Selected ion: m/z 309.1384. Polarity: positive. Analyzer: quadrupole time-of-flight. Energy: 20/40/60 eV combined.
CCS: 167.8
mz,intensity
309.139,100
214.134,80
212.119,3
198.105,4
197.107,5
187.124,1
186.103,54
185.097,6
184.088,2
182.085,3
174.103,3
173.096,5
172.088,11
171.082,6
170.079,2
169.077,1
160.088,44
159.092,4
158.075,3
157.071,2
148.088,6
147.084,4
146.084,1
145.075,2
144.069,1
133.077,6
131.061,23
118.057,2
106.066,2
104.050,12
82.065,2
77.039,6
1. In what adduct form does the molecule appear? [M+H]+
2. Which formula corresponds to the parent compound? C14H20N4O2S
3. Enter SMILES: Cc1cc(C)c(C#N)c(N2CCCC(NS(C)(=O)=O)C2)n1
